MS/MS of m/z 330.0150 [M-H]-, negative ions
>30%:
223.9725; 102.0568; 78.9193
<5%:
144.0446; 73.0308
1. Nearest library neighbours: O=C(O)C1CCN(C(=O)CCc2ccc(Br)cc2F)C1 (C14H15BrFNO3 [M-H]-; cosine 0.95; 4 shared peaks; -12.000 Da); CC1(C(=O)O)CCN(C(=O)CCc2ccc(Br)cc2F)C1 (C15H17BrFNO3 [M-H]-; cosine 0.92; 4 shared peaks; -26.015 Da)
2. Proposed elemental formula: C13H15BrFNO3
3. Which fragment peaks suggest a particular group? 78.9193 = bromide
4. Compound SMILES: CC(CNC(=O)CCc1ccc(Br)cc1F)C(=O)O
5. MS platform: Bruker timsTOF Pro 2
6. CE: 40 eV
7. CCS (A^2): 167.8
